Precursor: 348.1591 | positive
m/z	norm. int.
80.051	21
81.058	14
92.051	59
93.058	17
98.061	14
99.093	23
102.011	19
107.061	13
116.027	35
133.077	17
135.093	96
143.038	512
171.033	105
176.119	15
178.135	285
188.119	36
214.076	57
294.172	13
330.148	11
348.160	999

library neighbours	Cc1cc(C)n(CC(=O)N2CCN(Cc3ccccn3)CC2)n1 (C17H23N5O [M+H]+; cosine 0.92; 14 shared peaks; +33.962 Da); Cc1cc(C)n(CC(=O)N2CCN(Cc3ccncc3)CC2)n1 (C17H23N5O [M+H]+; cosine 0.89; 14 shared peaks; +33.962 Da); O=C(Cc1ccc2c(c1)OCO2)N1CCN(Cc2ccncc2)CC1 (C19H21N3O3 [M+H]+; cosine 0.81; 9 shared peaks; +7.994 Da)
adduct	[M+H]+
formula	C17H22ClN5O
precursor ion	C17H23ClN5O+
fragments	214.076 C9H13ClN3O+, 188.119 C11H14N3+, 171.033 C7H8ClN2O+, 143.038 C6H8ClN2+, 92.051 C6H6N+
smiles	Cc1c(Cl)c(C)nn1CC(=O)N1CCN(Cc2ccccn2)CC1
instrument	Bruker timsTOF Pro 2
collision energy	stepped 20/40/60 eV
ccs	176.2
